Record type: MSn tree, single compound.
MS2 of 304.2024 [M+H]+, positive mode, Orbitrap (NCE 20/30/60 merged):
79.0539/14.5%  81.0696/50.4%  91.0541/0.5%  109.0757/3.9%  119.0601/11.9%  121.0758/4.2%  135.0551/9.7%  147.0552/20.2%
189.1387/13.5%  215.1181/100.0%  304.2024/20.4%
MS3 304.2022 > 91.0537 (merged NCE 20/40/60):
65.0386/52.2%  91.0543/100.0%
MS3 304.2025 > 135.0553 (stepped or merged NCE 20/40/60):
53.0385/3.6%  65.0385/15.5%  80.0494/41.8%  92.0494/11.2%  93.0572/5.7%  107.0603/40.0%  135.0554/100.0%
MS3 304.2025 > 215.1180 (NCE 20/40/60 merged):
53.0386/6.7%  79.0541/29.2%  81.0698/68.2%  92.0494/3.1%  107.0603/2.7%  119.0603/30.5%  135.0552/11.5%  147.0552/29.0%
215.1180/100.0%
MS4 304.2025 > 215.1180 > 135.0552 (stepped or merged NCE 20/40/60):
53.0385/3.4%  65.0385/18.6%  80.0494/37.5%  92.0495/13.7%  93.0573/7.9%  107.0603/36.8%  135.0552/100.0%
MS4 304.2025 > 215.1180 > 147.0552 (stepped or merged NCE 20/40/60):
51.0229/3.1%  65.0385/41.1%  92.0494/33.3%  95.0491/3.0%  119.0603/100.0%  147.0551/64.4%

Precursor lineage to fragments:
C17H26N3O2+ -(C10H19NO)-> C7H7N2O+
C17H26N3O2+ -(C4H11NO)-> C13H15N2O+ -(C6H8)-> C7H7N2O+
C17H26N3O2+ -(C4H11NO)-> C13H15N2O+ -(C5H8)-> C8H7N2O+
Elemental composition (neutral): C17H25N3O2. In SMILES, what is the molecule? CC(O)CCNC(=O)Nc1ccccc1N1CC2CCC1C2.
